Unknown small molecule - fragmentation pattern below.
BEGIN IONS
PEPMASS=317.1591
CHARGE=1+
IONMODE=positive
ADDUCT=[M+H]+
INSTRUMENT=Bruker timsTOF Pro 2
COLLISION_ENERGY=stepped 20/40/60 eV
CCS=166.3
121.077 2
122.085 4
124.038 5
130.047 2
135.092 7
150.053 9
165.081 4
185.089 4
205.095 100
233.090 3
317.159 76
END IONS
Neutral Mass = 316.1511
Precursor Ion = C14H20F3N4O+
Fragments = 205.095 C9H12F3N2+, 185.089 C9H11F2N2+, 165.081 C9H10FN2+
Formula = C14H19F3N4O
Rdbe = 6
Groups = amide, nitrile, pyrazole, trifluoromethyl
Smiles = Cc1nn(CC(F)(F)F)c(C)c1C(C)C(=O)NC(C)CC#N
